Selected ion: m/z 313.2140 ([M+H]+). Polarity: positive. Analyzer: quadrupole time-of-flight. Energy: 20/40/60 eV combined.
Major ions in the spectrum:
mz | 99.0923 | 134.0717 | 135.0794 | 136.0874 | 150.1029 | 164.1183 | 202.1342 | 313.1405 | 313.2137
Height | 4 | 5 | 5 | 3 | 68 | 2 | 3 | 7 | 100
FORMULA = C17H24N6
GROUPS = piperidine; pyrimidine
SMILES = Cc1nc2c(c(N3CCCC(c4nncn4C)C3)n1)CCCC2
